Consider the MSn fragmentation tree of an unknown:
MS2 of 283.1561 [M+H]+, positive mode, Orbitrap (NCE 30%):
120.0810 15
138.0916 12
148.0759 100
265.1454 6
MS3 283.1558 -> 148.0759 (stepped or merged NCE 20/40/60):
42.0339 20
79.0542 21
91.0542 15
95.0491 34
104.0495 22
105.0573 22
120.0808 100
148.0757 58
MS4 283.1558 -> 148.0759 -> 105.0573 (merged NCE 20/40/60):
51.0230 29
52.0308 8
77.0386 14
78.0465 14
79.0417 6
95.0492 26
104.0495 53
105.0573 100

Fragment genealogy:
C16H19N4O+ -(C7H9N3)-> C9H10NO+ -(C2H3O)-> C7H7N+
{"formula": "C16H18N4O", "smiles": "CN(C)c1cccc(C(=O)Nc2nccnc2C2CC2)c1"}
